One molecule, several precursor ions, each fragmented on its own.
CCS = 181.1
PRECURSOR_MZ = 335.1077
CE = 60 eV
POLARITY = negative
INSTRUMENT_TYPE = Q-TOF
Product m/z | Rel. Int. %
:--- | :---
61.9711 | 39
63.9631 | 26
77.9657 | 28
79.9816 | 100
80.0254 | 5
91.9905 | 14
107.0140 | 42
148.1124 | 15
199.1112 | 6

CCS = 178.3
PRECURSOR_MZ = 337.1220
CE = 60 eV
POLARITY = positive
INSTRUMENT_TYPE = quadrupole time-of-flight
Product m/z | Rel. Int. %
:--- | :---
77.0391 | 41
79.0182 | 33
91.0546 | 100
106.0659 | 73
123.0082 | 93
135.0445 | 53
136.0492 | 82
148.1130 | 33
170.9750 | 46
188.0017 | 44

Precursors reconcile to 336.1150 from 335.1077 as [M-H]-; 336.1147 from 337.1220 as [M+H]+.
{"formula": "C16H20N2O4S", "fragments": "from the [M-H]- precursor, 107.0140 C6H3O2-, 79.9816 H2NO2S-, 77.9657 NO2S-, 63.9631 O2S-, 61.9711 NOS-", "smiles": "Cc1oc(C(=O)N(C)c2cccc(C(C)C)c2)cc1S(N)(=O)=O", "name": "N,5-dimethyl-N-[3-(propan-2-yl)phenyl]-4-sulfamoylfuran-2-carboxamide"}
